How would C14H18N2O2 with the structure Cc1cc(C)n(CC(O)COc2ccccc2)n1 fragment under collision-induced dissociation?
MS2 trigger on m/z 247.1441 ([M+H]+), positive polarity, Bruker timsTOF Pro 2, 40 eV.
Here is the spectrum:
{"peak_list": [[77.039,327,"C6H5+"],[79.054,178,"C6H7+"],[82.065,37],[91.055,35,"C7H7+"],[95.061,40,"C5H7N2+"],[97.076,333,"C5H9N2+"],[103.055,81,"C8H7+"],[105.070,290,"C8H9+"],[107.049,50,"C7H7O+"],[109.076,1000,"C6H9N2+"],[115.054,26,"C9H7+"],[123.092,42,"C7H11N2+"],[133.065,39,"C9H9O+"],[135.092,207,"C8H11N2+"],[137.107,125,"C8H13N2+"],[153.103,396,"C8H13N2O+"]]}
Collision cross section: 156.7
